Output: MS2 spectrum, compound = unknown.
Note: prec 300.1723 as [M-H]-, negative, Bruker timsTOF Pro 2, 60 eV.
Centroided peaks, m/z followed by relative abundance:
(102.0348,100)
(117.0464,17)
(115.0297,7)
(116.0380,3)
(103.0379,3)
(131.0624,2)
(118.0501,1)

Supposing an [M-H]- ion, M works out to 300.1723 + 1.0073 = 301.1796 Da.
Against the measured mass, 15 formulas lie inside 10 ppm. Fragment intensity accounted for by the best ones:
C10H23N9S -0.5 ppm, 92%
C17H23N3O2 +1.8 ppm, 99%
C10H20FN9O +6.9 ppm, 94%
C15H22F3N3 +9.9 ppm, 94%
Most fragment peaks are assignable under C17H23N3O2, so it is kept (+1.8 ppm, RDBE 8).
Fragment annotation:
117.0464 C7H5N2-, loss of C10H17NO2
116.0380 C7H4N2-, loss of C10H18NO2
115.0297 C7H3N2-, loss of C10H19NO2
102.0348 C7H4N-, loss of C10H18N2O2
ID: CC1CC(CNC(=O)CNc2ccc(C#N)cc2)CC(C)O1  FORMULA: C17H23N3O2
